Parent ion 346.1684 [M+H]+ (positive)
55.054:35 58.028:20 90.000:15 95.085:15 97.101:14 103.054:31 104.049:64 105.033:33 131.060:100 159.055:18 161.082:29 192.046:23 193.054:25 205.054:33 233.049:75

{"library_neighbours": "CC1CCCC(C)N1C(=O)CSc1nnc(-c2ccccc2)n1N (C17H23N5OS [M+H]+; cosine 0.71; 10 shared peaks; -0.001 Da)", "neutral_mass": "345.1623", "formula": "C17H23N5OS", "rdbe": "9", "groups": "amide; thioether; benzene ring", "smiles": "CC1CCCCC1NC(=O)CSc1nnc(-c2ccccc2)n1N", "instrument": "Orbitrap ID-X", "collision_energy": "NCE 60%"}
